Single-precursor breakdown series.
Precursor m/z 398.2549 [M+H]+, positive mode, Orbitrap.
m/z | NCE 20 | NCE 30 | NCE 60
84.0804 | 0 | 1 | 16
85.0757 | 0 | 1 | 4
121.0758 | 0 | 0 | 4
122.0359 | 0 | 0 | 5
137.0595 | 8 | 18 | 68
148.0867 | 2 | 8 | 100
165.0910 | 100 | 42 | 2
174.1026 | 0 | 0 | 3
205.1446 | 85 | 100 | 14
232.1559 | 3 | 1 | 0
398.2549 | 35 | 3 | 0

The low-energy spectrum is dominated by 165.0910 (C10H13O2+), the high-energy spectrum by 148.0867 (C8H10N3+).
Exercise: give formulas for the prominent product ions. 205.1446 C11H17N4+; 165.0910 C10H13O2+; 148.0867 C8H10N3+; 137.0595 C8H9O2+; 84.0804 C5H10N+
Molecular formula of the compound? C22H31N5O2
Which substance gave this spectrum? 1-{6-[(4-ETHOXY-3-METHOXYPHENYL)METHYL]-5H,6H,7H,8H-PYRIDO[4,3-D]PYRIMIDIN-2-YL}-4-METHYLPIPERAZINE
Enter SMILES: c1cc(OCC)c(OC)cc1CN1CCc2nc(N3CCN(C)CC3)ncc2C1
